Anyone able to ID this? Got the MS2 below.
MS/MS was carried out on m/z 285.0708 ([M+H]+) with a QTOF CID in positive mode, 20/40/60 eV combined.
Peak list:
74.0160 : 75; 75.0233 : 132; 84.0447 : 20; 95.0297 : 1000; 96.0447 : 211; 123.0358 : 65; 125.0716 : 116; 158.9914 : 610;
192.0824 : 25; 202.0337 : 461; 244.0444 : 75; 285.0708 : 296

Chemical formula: C12H13FN2O3S
Assigned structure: Cc1cc(CN(C)S(=O)(=O)c2ccc(F)cc2)on1
